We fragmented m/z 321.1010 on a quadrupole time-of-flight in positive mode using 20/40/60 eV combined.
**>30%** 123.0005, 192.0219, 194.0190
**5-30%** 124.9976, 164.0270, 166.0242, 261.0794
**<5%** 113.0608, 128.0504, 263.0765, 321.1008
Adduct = [M+H]+
Neutral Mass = 320.0928
Precursor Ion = C16H18ClN2O3+
Formula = C16H17ClN2O3
Rdbe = 9
Groups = ester, amide, methoxy, benzene ring, indole, aryl chloride
Smiles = COC(=O)C(NC(=O)c1c(Cl)c2ccccc2n1C)C1CC1
